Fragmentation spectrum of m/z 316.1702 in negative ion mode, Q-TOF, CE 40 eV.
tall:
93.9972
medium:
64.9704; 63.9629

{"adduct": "[M-H]-", "formula": "C14H27N3O3S", "groups": "amide, sulfonamide, pyrrolidine", "smiles": "CNS(=O)(=O)NCC(=O)N1CCCC1CC1CCCCC1"}
